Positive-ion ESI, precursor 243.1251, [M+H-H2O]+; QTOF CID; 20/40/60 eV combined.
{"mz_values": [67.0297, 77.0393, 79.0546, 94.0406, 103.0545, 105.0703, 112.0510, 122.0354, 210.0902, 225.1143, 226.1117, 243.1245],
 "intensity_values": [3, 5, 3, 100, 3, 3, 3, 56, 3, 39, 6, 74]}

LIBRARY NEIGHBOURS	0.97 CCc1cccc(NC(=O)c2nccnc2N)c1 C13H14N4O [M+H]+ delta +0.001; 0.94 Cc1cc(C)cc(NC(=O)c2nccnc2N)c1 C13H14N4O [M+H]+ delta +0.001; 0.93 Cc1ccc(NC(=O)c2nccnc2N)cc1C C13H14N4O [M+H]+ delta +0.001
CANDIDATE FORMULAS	C13H16N4O2 (+4.1 ppm), C7H18F2N4O4 (-4.7 ppm), C13H24OS2 (+5.9 ppm), C10H20N4O2S (-8.9 ppm), C12H20O6 (+9.2 ppm); 13 CHNOPSFCl formulas within 10 ppm
FORMULA	C13H16N4O2
DIAGNOSTIC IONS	77.0393 = phenyl
RDBE	8
GROUPS	amide; methoxy; benzene ring
SMILES	CCn1nncc1C(=O)NCc1ccc(OC)cc1
NAME	1-ethyl-N-[(4-methoxyphenyl)methyl]-1H-1,2,3-triazole-5-carboxamide
